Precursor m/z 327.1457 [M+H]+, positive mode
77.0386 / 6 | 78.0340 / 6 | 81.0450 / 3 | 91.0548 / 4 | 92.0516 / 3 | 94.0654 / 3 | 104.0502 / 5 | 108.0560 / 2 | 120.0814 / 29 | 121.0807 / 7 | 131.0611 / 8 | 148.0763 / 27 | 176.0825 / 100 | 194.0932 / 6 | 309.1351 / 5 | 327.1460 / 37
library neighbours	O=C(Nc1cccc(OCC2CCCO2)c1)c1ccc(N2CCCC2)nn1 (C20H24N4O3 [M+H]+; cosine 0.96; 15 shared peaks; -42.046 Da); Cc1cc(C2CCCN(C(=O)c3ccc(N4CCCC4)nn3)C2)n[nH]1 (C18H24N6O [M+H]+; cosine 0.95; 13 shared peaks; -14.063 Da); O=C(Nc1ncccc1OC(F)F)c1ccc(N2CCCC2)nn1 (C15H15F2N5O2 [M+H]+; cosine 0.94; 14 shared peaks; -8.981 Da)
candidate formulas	C17H18N4O3 (+1.6 ppm), C11H19N8O2P (+4.8 ppm), C12H27ClN4S2 (+5.7 ppm), C7H19ClF4N8 (+8.2 ppm); 46 CHNOPSFCl formulas within 10 ppm
formula	C17H18N4O3
precursor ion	C17H19N4O3+
fragments	309.1351 C17H17N4O2+; 176.0825 C9H10N3O+; 131.0611 C8H7N2+; 120.0814 C8H10N+; 104.0502 C7H6N+; 92.0516 C6H6N+; 91.0548 C7H7+; 77.0386 C6H5+
smiles	O=C(O)Cc1ccccc1NC(=O)c1ccc(N2CCCC2)nn1
instrument	Bruker timsTOF Pro 2
collision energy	stepped 20/40/60 eV
ccs	178.9
